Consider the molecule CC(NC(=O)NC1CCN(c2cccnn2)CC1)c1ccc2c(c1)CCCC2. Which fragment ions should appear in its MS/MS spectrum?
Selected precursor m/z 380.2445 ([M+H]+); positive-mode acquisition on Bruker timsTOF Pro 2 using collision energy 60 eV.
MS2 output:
       mass/charge  RelativeIntensity         assignment
========================================================
            91.055              0.139              C7H7+
           108.056              0.595            C5H6N3+
           117.070              1.000              C9H9+
           131.086              0.305            C10H11+
           134.072              0.195            C7H8N3+
           159.117              0.415            C12H15+
           162.103              0.163           C9H12N3+
           205.109              0.158         C10H13N4O+
Ion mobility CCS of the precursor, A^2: 193.2
